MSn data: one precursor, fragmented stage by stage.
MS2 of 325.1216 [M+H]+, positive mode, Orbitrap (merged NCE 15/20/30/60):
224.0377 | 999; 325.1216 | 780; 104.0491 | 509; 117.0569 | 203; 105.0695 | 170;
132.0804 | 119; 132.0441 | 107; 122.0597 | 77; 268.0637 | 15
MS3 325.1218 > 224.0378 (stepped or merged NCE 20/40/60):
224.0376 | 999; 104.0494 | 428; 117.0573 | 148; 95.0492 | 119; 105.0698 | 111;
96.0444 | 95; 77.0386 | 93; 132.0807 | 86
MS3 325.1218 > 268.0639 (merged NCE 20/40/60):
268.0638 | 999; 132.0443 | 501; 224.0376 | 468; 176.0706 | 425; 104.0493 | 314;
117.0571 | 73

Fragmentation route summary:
C15H21N2O4S+ -(C5H11NO)-> C10H10NO3S+
C15H21N2O4S+ -(C3H7N)-> C12H14NO4S+
1. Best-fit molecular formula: C15H20N2O4S
2. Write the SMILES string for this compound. CC1CN(C(=O)c2cccc(N3CCCS3(=O)=O)c2)CCO1
